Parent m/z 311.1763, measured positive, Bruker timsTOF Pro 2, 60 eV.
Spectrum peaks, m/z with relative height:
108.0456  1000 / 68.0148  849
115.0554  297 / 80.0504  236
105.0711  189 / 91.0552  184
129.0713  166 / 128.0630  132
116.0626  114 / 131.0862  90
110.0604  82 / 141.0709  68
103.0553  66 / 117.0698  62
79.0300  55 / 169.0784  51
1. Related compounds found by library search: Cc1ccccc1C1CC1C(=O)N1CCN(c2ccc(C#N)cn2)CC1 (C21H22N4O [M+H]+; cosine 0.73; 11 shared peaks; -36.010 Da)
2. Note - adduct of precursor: [M+H]+
3. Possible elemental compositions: C10H24FN6O2P (+2.5 ppm), C19H22N2O2 (+2.9 ppm), C14H28FO4P (-6.1 ppm), C12H27FN4S2 (+9.4 ppm); 25 CHNOPSFCl formulas within 10 ppm
4. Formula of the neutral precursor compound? C19H22N2O2
5. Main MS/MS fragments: 129.0713 C10H9+, 128.0630 C10H8+, 115.0554 C9H7+, 108.0456 C6H6NO+, 105.0711 C8H9+, 91.0552 C7H7+, 80.0504 C5H6N+, 68.0148 C3H2NO+
6. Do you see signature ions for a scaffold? 91.0552 = benzyl/tropylium
7. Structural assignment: Cc1ccccc1C1CCN(C(=O)c2conc2C2CC2)CC1
